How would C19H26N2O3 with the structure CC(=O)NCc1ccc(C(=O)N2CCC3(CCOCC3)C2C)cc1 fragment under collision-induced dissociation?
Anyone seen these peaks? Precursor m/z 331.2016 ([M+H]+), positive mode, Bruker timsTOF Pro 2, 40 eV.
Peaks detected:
89.0389 <2>, 91.0548 <33>, 93.0705 <3>, 95.0860 <3>, 105.0708 <4>, 106.0660 <7>, 118.0424 <8>, 134.0607 <13>, 146.0613 <13>, 146.0976 <2>, 148.0762 <4>, 154.1238 <21>, 160.0770 <2>, 174.0928 <4>, 176.0715 <100>, 214.1237 <2>, 244.1703 <29>, 260.1654 <3>, 272.1648 <52>, 331.2031 <11>
CCS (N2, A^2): 186.4
